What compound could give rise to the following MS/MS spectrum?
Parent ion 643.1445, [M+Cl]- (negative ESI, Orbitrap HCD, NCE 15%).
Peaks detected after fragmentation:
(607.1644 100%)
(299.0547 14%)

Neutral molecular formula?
C28H32O15
Molecular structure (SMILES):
COc1ccc(-c2cc(=O)c3c(O)cc(OC4OC(COC5OC(C)C(O)C(O)C5O)C(O)C(O)C4O)cc3o2)cc1O
What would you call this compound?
diosmin
Reported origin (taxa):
Citrus reticulata, Citrus deliciosa, Pratia nummularia, Mentha x piperita and others
